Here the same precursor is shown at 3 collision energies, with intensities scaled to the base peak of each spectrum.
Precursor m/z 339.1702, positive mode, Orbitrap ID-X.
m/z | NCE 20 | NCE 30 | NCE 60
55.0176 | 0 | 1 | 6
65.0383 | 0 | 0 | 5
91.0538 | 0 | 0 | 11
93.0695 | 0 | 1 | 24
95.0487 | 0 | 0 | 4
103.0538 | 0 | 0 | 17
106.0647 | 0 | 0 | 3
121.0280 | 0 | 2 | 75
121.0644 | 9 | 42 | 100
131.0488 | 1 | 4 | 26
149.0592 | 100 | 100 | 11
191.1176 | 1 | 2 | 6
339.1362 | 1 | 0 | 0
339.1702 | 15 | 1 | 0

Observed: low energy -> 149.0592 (C9H9O2+) base peak; high energy -> 121.0644 (C8H9O+) base peak.
Q: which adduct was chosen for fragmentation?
[M+H]+
Formula:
C20H22N2O3
Which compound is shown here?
2-ethoxy-N-[4-methyl-3-(2-oxopyrrolidin-1-yl)phenyl]benzamide
Annotation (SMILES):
C1CCC(=O)N1c1cc(NC(=O)c2ccccc2OCC)ccc1C
